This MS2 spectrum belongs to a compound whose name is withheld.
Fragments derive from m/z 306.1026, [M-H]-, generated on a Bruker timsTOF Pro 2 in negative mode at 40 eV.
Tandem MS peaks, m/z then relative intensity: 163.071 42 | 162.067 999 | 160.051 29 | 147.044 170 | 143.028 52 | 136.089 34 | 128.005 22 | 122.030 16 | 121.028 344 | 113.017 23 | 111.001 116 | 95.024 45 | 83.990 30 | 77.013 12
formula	C13H17N5O2S
smiles	COCc1csc(NC(=O)Nc2cc(C3CC3C)n[nH]2)n1
